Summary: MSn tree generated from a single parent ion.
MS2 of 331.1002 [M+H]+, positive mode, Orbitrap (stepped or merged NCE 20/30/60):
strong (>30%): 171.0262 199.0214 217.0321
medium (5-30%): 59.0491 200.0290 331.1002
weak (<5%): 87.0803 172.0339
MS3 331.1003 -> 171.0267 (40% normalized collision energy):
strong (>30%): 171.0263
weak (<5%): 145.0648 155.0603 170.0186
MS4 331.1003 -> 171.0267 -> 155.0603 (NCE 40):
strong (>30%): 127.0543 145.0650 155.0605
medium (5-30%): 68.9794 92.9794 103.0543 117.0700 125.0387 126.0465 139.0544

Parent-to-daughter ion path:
C18H19O4S+ -(C7H12O4)-> C11H7S+
Q: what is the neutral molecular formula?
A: C18H18O4S
Q: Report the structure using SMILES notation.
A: CCOC(=O)C(C)(C)Oc1cccc2c3ccccc3[s+]([O-])c12
